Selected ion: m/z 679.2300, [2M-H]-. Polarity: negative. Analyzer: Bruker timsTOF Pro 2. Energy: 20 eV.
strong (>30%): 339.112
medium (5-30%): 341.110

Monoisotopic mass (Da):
340.1190
Molecular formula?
C16H21ClN2O4
Assign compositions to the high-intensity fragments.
339.112 C16H20ClN2O4-
